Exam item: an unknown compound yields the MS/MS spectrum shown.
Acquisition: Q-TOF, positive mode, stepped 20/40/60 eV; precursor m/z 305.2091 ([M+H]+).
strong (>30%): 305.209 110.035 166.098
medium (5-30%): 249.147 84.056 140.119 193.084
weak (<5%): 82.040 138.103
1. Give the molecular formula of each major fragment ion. 249.147 C11H17N6O+, 166.098 C8H12N3O+, 110.035 C4H4N3O+
2. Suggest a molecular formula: C15H24N6O
3. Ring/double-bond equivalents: 7
4. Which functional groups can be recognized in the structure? urea, pyrazole
5. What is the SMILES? CC(C)Cn1cc(NC(=O)Nc2cnn(CC(C)C)c2)cn1
